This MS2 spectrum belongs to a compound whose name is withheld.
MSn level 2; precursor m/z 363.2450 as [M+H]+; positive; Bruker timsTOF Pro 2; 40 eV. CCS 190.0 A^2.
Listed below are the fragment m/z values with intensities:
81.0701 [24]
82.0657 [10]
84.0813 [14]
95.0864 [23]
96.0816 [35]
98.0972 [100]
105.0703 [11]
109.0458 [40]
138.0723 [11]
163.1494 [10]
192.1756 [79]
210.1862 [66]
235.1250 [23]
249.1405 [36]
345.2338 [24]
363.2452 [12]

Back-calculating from [M+H]+, 363.2450 - 1.0073 yields a neutral mass of 362.2377 Da.
23 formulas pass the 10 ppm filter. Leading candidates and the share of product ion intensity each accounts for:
C21H31FN2O2 +2.1 ppm, 93%
C24H30N2O +5.3 ppm, 90%
C14H28F2N8O +6.4 ppm, 88%
C16H34N4O3S +7.1 ppm, 85%
C16H29F3N6 -7.9 ppm, 84%
Note: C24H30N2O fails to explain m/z 109.0458, but C21H31FN2O2 accounts for it as C7H6F+.
Scoring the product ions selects C21H31FN2O2 (mass error +2.1 ppm, RDBE 7).
My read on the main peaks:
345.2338 C21H30FN2O+, loss of water (H2O)
249.1405 C14H18FN2O+, loss of C7H14O
210.1862 C13H24NO+, loss of C8H8FNO
109.0458 C7H6F+, loss of C14H26N2O2; fluorobenzyl
98.0972 C6H12N+, loss of C15H20FNO2
96.0816 C6H10N+, loss of C15H22FNO2
81.0701 C6H9+, loss of C15H23FN2O2
The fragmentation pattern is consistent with CC1CCC(O)C(C2CCCCN2CC(=O)NCc2ccccc2F)C1, formula C21H31FN2O2.
